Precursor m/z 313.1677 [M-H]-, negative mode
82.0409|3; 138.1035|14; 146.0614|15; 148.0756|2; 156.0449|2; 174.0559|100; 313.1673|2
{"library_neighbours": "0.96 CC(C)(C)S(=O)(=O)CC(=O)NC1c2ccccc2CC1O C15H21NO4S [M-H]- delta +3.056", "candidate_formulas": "C17H22N4O2 (+2.2 ppm), C16H27ClN2O2 (-3.6 ppm), C9H27ClN8S (-5.8 ppm), C10H19FN10O (+7.1 ppm), C11H27ClN4O4 (+9.2 ppm); 27 CHNOPSFCl formulas within 10 ppm", "formula": "C17H22N4O2", "precursor_ion": "C17H21N4O2-", "groups": "alcohol; urea; benzene ring; pyrazole", "smiles": "CCCCn1nccc1NC(=O)NC1c2ccccc2CC1O", "instrument": "Bruker timsTOF Pro 2", "collision_energy": "20 eV", "ccs": "178.4"}
